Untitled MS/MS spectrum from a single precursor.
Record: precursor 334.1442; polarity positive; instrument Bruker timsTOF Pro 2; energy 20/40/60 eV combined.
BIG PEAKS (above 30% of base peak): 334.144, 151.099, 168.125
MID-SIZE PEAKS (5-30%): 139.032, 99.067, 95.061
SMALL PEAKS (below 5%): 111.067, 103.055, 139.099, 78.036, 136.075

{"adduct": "[M+H]+", "neutral_mass": "333.1356", "precursor_ion": "C16H21ClN5O+", "fragments": "168.125 C7H14N5+; 151.099 C7H11N4+; 139.032 C8H8Cl+", "formula": "C16H20ClN5O", "rdbe": "9", "groups": "amide; benzene ring; pyrrolidine; aryl chloride", "smiles": "Cc1cccc(CC(=O)N2CCCC2c2nc(N)n(C)n2)c1Cl"}
